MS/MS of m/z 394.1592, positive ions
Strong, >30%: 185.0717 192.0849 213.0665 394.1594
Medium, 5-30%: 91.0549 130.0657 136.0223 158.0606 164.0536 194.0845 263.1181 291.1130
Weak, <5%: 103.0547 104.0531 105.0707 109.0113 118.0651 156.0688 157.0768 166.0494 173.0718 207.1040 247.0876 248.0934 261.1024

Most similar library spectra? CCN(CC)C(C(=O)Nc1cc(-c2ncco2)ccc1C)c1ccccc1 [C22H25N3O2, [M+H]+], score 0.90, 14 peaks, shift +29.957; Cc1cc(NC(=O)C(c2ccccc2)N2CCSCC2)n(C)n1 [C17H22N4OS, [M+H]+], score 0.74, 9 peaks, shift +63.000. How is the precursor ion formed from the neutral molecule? [M+H]+. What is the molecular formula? C22H23N3O2S. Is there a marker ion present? 91.0549 = benzyl/tropylium. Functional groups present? amide; tertiary amine; thioether; benzene ring. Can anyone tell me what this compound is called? N-[2-methyl-5-(1,3-oxazol-2-yl)phenyl]-2-phenyl-2-(thiomorpholin-4-yl)acetamide. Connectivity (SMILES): Cc1ccc(-c2ncco2)cc1NC(=O)C(c1ccccc1)N1CCSCC1. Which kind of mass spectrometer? Bruker timsTOF Pro 2. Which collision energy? stepped 20/40/60 eV. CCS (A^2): 200.1.
